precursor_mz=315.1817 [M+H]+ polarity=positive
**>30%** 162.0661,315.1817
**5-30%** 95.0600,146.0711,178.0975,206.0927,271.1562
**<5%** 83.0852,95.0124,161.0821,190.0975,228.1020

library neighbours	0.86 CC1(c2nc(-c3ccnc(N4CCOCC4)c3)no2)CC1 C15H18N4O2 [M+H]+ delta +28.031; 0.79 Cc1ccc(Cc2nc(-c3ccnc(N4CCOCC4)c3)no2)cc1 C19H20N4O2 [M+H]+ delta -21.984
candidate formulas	C17H22N4O2 (+0.5 ppm), C14H26ClF3N2 (+2.4 ppm), C14H23FN4O3 (-3.2 ppm); 15 CHNOPSFCl formulas within 5 ppm
formula	C17H22N4O2
fragments	271.1562 C15H19N4O+, 161.0821 C8H9N4+, 146.0711 C8H8N3+, 95.0600 C5H7N2+, 83.0852 C6H11+
smiles	c1cc(-c2noc(C3CCCCC3)n2)cc(N2CCOCC2)n1
name	4-[4-(5-CYCLOHEXYL-1,2,4-OXADIAZOL-3-YL)PYRIDIN-2-YL]MORPHOLINE
instrument	Orbitrap ID-X
collision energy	NCE 20/60 merged
